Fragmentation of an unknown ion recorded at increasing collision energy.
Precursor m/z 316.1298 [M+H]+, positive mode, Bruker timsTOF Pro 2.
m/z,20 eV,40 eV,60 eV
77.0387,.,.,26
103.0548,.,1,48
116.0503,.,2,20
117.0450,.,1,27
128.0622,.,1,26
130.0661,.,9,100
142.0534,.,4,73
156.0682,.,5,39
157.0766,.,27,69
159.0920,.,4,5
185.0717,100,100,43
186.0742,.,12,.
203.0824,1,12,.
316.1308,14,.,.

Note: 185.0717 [C11H9N2O+] is the top peak at low CE, replaced by 130.0661 [C9H8N+] once the energy is high.
Molecular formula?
C16H17N3O4
Annotated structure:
O1CCN(C(=O)c2ccc(-n3cc(C)cn3)cc2)C(C(=O)O)C1
Which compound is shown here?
4-[4-(4-methyl-1H-pyrazol-1-yl)benzoyl]morpholine-3-carboxylic acid
